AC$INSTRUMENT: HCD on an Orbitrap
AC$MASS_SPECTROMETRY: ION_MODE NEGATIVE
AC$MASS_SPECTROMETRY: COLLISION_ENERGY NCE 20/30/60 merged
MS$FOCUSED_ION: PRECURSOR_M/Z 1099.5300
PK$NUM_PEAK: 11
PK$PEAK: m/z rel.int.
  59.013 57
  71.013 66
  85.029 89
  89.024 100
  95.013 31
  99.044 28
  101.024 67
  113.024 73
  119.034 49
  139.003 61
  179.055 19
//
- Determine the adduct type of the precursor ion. [M-H]-
- What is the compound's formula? C54H84O23
- What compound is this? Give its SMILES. CC(=O)OC(C)C(C)C(=O)OCC12C3CC4(C)C(=CCC5C6(C)CCC(OC7OC(C(=O)O)C(OC8OC(CO)C(O)C(O)C8O)C(O)C7OC7OCC(O)C(O)C7O)C(C)(CO)C6CCC54C)C1CC(C)(C)C(O3)C2O
- Common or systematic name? Sodium aescinate
